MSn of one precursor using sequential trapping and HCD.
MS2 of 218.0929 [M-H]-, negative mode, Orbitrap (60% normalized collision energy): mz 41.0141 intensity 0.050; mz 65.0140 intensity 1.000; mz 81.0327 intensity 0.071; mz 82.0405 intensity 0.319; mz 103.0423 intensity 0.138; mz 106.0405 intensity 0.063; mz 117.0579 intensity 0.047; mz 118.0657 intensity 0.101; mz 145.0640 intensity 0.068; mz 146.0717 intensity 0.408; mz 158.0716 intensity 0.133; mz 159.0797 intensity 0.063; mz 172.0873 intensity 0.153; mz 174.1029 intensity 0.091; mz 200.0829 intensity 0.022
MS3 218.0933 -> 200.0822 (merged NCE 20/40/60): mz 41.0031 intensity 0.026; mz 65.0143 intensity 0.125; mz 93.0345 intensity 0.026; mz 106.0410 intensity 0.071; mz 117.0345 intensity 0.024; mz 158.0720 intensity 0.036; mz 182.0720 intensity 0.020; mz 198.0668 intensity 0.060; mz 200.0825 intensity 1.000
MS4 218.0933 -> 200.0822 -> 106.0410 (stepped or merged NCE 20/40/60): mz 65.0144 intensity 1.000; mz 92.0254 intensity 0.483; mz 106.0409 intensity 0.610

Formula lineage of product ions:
C11H12N3O2- -(H2O)-> C11H10N3O-
FORMULA: C11H13N3O2
SMILES: Cc1nc2ccnn2c(C)c1CCC(=O)O
